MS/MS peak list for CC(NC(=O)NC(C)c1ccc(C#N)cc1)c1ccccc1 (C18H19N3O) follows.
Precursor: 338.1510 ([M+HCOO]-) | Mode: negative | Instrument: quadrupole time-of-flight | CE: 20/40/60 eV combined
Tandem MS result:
102.0357 | 33% <C7H4N-> / 118.0657 | 2% <C8H8N-> / 146.0612 | 11% <C9H8NO-> / 156.0334 | 5% <C9H4N2O-> / 171.0574 | 10% <C10H7N2O-> / 292.1460 | 100% <C18H18N3O->
